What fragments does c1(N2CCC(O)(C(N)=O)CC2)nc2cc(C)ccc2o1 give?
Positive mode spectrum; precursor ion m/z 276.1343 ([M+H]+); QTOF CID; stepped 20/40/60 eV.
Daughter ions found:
major, > 30 % | 161.0717 [C9H9N2O+],276.1357 [C14H18N3O3+]
moderate, 5–30 % | 98.0610 [C5H8NO+],149.0717 [C8H9N2O+],229.0979 [C13H13N2O2+],231.1135 [C13H15N2O2+]
minor, ≤ 5 % | 91.0550,107.0499,133.0528 [C8H7NO+],211.0873 [C13H11N2O+]
CCS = 164.2
